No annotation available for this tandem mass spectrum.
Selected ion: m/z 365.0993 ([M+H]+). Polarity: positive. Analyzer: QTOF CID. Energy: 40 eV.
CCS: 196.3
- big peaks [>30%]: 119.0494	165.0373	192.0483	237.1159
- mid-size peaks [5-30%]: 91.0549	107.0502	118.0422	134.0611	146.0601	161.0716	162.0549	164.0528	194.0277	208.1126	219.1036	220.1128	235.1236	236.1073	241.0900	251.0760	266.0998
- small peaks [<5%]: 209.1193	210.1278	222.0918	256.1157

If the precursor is [M+H]+, then M = 365.0993 - 1.0073 = 364.0920 Da.
Mass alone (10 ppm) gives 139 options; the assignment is C17H20N2O3S2, error +1.3 ppm, RDBE 9.
Sub-formulas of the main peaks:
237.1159 C16H15NO+, loss of CH6NO2S2
194.0277 C9H8NO2S+, loss of C8H13NOS
165.0373 C9H9OS+, loss of C8H12N2O2S
146.0601 C9H8NO+, loss of C8H13NO2S2
119.0494 C8H7O+, loss of C9H14N2O2S2
118.0422 C8H6O+, loss of C9H15N2O2S2
91.0549 C7H7+, loss of C10H14N2O3S2; benzyl/tropylium
Fragment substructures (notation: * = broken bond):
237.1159 *Cc1ccc(C(=O)Nc2cc(*)cc(C)c2C)cc1
165.0373 *C(=O)c1ccc(CSC)cc1
146.0601 *C(=O)Nc1cc(*)cc(C)c1C
119.0494 *Cc1ccc(C(*)=O)cc1
Final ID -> CSCc1ccc(C(=O)Nc2cc(S(N)(=O)=O)cc(C)c2C)cc1 | C17H20N2O3S2
